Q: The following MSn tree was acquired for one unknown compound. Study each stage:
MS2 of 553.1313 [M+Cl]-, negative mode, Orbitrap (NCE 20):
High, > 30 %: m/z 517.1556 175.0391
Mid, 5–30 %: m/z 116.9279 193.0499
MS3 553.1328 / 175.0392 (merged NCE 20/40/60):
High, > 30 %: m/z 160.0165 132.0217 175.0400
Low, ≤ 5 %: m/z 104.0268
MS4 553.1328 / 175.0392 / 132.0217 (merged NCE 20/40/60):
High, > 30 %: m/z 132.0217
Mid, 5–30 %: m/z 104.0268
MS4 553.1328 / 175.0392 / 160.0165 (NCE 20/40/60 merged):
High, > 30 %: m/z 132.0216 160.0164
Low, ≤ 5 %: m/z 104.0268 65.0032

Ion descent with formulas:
C22H30ClO14-, minus C12H23ClO11 gives C10H7O3-, minus C2H3O gives C8H4O2-
C22H30ClO14-, minus C12H23ClO11 gives C10H7O3-, minus CH3 gives C9H4O3-
Q: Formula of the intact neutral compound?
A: C22H30O14
Q: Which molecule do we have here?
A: Sibiricose A5
Q: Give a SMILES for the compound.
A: COc1cc(C=CC(=O)OC2C(O)C(CO)OC2(CO)OC2OC(CO)C(O)C(O)C2O)ccc1O
Q: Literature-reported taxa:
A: Polygala tenuifolia, Polygala sibirica, Polygala arillata
